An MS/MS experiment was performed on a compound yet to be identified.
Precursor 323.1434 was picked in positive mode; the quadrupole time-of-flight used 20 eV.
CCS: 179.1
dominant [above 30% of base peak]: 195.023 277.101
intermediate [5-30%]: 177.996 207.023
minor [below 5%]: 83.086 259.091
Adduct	[M+H]+
Neutral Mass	322.1351
Precursor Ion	C16H23N2O3S+
Fragments	277.101 C14H17N2O2S+, 207.023 C9H7N2O2S+, 177.996 C8H4NO2S+, 83.086 C6H11+
Neutral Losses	C2H6O (ethanol) to 277.101
Formula	C16H22N2O3S
Groups	amide; furan; thiazole
Smiles	CCOC(CCNC(=O)c1csc(-c2ccoc2)n1)C(C)C
